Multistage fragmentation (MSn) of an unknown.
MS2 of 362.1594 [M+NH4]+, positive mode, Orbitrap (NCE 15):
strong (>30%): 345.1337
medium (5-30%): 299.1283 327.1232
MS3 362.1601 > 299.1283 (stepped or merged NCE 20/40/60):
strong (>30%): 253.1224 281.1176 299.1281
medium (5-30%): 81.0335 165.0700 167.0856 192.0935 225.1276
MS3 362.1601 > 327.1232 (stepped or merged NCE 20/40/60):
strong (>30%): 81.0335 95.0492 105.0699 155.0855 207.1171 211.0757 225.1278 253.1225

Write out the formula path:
C19H24NO6+ -(CH5NO2)-> C18H19O4+
C19H24NO6+ -(H5NO)-> C19H19O5+
Q: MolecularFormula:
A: C19H20O6
Q: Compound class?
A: Gamma butyrolactones
Q: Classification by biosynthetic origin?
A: Terpenoids > Diterpenoids
Q: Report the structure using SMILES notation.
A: CC1C(O)C2OC(=O)C3=C2C(CCC3)C12CC(c1ccoc1)OC2=O
Q: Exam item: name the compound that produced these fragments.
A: Teucrin A
